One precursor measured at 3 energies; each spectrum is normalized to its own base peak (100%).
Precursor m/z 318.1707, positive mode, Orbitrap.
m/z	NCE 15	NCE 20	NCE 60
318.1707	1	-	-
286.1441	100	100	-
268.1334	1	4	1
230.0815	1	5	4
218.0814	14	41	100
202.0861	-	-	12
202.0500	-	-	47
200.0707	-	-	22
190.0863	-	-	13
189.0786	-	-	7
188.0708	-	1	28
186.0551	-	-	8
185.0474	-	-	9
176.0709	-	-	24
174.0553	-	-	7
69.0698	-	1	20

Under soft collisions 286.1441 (C17H20NO3+) leads; under hard collisions 218.0814 (C12H12NO3+) leads.
adduct: [M+H]+
fragments: 286.1441 C17H20NO3+; 218.0814 C12H12NO3+; 202.0861 C12H12NO2+; 202.0500 C11H8NO3+; 200.0707 C12H10NO2+; 190.0863 C11H12NO2+; 188.0708 C11H10NO2+; 176.0709 C10H10NO2+
formula: C18H23NO4
class: Organoheterocyclic compounds / Furopyridines
np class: Alkaloids; Anthranilic acid alkaloids
smiles: COc1c2c(nc3occc13)C(CC=C(C)C)(OC)C(O)CC2
name: Haplophyllidine
